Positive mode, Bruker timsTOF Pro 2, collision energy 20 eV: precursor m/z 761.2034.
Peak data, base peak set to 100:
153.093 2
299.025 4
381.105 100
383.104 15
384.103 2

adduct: [2M+H]+
formula: C16H20N4O3S2
smiles: CN(C1CCCCC1)S(=O)(=O)c1ccc(C(=O)Nc2nncs2)cc1
